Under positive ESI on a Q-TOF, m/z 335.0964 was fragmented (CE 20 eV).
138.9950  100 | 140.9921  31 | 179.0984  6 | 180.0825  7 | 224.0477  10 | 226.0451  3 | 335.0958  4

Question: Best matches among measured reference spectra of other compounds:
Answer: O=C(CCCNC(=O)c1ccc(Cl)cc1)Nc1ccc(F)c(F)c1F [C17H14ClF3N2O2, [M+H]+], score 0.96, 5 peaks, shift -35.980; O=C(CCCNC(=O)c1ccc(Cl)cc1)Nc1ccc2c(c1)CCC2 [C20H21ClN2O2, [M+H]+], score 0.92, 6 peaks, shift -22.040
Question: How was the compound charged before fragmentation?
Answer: [M+H]+
Question: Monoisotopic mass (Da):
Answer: 334.0884
Question: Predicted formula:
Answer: C17H16ClFN2O2
Question: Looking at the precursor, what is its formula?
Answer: C17H17ClFN2O2+
Question: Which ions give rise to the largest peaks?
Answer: 224.0477 C11H11ClNO2+, 180.0825 C10H11FNO+, 138.9950 C7H4ClO+
Question: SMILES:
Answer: O=C(CCCNC(=O)c1ccc(Cl)cc1)Nc1ccc(F)cc1
Question: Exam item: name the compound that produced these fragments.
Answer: 4-[(4-chlorophenyl)formamido]-N-(4-fluorophenyl)butanamide
